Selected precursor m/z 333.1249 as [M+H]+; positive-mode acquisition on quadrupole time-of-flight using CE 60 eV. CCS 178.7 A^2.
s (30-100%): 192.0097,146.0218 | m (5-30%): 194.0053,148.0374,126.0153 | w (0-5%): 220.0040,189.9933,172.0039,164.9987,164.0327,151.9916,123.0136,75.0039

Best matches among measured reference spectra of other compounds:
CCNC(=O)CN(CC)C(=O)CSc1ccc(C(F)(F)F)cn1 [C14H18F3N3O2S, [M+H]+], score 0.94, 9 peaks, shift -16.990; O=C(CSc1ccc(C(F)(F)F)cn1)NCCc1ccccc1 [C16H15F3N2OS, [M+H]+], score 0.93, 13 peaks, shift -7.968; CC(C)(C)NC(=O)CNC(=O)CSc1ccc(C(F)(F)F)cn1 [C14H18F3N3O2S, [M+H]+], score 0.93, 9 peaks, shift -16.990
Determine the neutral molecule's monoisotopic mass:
332.1170
Determine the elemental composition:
C15H19F3N2OS
For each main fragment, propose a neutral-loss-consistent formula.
192.0097 C7H5F3NS+, 148.0374 C6H5F3N+, 146.0218 C6H3F3N+, 126.0153 C6H2F2N+
2D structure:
O=C(CSc1ccc(C(F)(F)F)cn1)NC1CCCCCC1
Q: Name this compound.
N-cycloheptyl-2-{[5-(trifluoromethyl)pyridin-2-yl]sulfanyl}acetamide
